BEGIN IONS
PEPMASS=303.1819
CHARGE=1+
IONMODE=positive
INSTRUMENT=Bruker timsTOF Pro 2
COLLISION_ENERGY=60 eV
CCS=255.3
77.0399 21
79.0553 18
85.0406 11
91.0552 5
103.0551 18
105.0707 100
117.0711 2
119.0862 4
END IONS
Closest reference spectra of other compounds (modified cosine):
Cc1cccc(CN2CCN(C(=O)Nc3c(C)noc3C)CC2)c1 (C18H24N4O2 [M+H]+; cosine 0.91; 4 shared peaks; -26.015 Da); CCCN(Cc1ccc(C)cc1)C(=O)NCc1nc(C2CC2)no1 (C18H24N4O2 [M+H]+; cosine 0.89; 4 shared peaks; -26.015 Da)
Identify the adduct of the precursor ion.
[M+H]+
Which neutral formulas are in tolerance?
C9H22N10S (-1.1 ppm), C16H22N4O2 (+1.2 ppm), C13H23FN4O3 (-2.6 ppm), C13H26ClF3N2 (+3.2 ppm); 15 CHNOPSFCl formulas within 10 ppm
Molecular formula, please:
C16H22N4O2
Do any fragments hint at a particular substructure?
91.0552 = benzyl/tropylium, 77.0399 = phenyl
Index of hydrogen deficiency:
8
Give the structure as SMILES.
Cc1noc(CNC(=O)NCc2ccccc2CC(C)C)n1
So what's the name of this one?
3-[(3-methyl-1,2,4-oxadiazol-5-yl)methyl]-1-{[2-(2-methylpropyl)phenyl]methyl}urea
